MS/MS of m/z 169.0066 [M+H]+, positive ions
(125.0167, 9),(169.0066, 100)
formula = C6H4N2O2S
rdbe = 6
smiles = O=C(O)c1cn2ccnc2s1
name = IMIDAZO[2,1-B]THIAZOLE-2-CARBOXYLIC ACID
instrument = Orbitrap ID-X
collision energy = NCE 20%
